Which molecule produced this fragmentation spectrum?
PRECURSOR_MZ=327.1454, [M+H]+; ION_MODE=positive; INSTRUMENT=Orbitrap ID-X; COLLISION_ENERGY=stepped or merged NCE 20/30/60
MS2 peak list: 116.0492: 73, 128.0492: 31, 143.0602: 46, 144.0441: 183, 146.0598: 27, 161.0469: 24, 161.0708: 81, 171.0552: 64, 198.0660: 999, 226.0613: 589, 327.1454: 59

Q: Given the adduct [M+H]+, what is the neutral mass? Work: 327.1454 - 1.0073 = 326.1381 Da.
Mass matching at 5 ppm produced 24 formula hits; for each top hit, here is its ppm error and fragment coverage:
C9H20ClFN8O2 -0.2 ppm, 79%
C17H18N4O3 +0.7 ppm, 100%
C10H18N10OS -1.4 ppm, 53%
C10H24ClN6O2P -1.7 ppm, 76%
C9H22N6O5S +2.7 ppm, 78%
Fragment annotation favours C17H18N4O3, with a +0.7 ppm error and RDBE of 11.
Main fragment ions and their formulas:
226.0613 C12H8N3O2+, loss of C5H11NO
198.0660 C11H8N3O+, loss of C6H11NO2
171.0552 C10H7N2O+, loss of C7H12N2O2
143.0602 C9H7N2+, loss of C8H12N2O3
128.0492 C9H6N+, loss of C8H13N3O3
116.0492 C8H6N+, loss of C9H13N3O3
Fragment-to-structure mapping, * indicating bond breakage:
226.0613 *C(=O)Cn1c(-c2nnco2)cc2ccccc21
198.0660 *Cn1c(-c2nnco2)cc2ccccc21
171.0552 *NC(=O)Cn1c(*)cc2ccccc21
128.0492 *Cn1c(*)cc2ccccc21
Pretty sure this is O=C(Cn1c(-c2nnco2)cc2ccccc21)NCC1CCCO1 - formula checks out as C17H18N4O3.
